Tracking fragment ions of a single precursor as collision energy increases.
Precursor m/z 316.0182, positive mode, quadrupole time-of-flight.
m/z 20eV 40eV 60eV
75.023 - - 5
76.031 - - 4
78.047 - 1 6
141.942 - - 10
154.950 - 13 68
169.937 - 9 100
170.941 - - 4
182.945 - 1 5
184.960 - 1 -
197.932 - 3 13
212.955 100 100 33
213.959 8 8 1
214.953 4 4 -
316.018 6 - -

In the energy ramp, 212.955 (C8H6BrO2+) starts as the base peak and 169.937 (C6H3BrO+) ends as it.
{"adduct": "[M+H]+", "fragments": "212.955 C8H6BrO2+; 197.932 C7H3BrO2+; 169.937 C6H3BrO+; 154.950 C6H4Br+; 141.942 C5H3Br+", "formula": "C12H14BrNO4", "smiles": "COc1cc(Br)ccc1C(=O)NCCCC(=O)O"}
